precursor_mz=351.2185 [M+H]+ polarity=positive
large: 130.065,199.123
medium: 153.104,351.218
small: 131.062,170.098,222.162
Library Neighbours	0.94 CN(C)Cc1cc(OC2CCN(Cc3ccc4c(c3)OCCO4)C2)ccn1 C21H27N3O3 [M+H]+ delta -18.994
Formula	C21H26N4O
Fragments	222.162 C12H20N3O+, 199.123 C13H15N2+, 153.104 C8H13N2O+, 130.065 C9H8N+
Smiles	CN(C)Cc1cc(OC2CCN(Cc3cccc4[nH]ccc34)C2)ccn1
Name	{[4-({1-[(1H-indol-4-yl)methyl]pyrrolidin-3-yl}oxy)pyridin-2-yl]methyl}dimethylamine
Instrument	Bruker timsTOF Pro 2
Collision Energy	20 eV
Ccs	245.3
